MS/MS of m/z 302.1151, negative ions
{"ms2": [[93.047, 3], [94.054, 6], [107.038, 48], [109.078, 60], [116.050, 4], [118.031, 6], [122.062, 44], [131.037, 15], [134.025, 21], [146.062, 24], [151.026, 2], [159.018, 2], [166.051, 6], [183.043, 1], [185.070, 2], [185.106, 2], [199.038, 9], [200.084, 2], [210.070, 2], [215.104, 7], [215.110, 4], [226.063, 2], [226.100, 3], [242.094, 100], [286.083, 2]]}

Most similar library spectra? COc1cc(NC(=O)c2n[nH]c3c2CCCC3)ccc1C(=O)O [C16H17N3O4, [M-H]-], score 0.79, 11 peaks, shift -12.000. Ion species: [M-H]-. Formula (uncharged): C15H17N3O4. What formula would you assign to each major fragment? 242.094 C13H12N3O2-, 134.025 C7H4NO2-, 122.062 C7H8NO-, 109.078 C6H9N2-, 107.038 C6H5NO-. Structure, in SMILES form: COc1cc(NC(=O)c2cc(C(C)C)[nH]n2)ccc1C(=O)O. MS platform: Bruker timsTOF Pro 2. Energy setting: 40 eV. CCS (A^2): 176.9.
